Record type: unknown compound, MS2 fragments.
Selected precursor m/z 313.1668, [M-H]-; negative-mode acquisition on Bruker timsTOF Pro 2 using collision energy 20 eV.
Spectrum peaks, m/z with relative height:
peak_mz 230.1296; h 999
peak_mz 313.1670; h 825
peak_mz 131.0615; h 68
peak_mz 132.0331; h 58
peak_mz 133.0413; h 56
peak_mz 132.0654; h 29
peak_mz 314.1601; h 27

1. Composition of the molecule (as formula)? C17H22N4O2
2. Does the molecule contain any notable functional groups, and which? amide, tertiary amine, aniline nitrogen, benzene ring, piperidine
3. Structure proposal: Cc1cc(C(=O)Nc2ccccc2NC2CCN(C)CC2)on1
